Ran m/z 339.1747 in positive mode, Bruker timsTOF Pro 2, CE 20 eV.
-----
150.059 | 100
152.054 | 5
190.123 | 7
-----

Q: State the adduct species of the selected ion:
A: [M+NH4]+
Q: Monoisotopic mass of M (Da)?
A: 321.1399
Q: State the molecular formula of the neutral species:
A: C17H23NO3S
Q: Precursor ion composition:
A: C17H27N2O3S+
Q: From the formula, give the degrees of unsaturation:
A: 7
Q: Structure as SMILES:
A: Cc1ccc(C(=O)N(CCS(C)(=O)=O)C2CC2)c2c1CCC2
